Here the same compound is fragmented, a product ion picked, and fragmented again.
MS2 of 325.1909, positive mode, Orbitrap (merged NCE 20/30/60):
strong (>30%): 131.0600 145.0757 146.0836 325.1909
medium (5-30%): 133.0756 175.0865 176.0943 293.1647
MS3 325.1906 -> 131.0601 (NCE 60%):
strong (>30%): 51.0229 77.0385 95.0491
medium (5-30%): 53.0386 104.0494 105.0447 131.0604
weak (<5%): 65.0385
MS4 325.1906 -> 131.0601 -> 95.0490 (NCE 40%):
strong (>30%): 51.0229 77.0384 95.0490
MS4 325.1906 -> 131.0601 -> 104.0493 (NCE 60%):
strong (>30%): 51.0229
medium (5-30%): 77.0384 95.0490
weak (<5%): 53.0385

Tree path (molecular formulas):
C20H25N2O2+ -(C12H18O2)-> C8H7N2+ -(CHN)-> C7H6N+
{"adduct": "[M+H]+", "formula": "C20H24N2O2", "name": "2-[(2-isopropyl-5-methylphenoxy)methyl]-1-(methoxymethyl)-1H-benzimidazole", "smiles": "COCn1c(COc2cc(C)ccc2C(C)C)nc2ccccc21"}
